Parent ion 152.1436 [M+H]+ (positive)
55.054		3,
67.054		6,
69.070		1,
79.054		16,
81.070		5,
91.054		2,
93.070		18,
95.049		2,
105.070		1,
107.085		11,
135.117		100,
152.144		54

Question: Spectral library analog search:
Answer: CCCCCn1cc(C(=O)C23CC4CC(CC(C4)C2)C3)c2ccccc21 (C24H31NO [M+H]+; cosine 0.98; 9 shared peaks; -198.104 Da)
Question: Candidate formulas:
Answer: C10H17N (+1.5 ppm)
Question: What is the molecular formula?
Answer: C10H17N
Question: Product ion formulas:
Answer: 135.117 C10H15+, 93.070 C7H9+, 79.054 C6H7+
Question: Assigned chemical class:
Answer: Amines
Question: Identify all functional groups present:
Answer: primary amine
Question: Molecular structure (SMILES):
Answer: C12(N)CC3CC(CC(C3)C1)C2
Question: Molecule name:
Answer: amantadine
Question: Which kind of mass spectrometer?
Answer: Orbitrap ID-X
Question: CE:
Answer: stepped or merged NCE 20/30/60
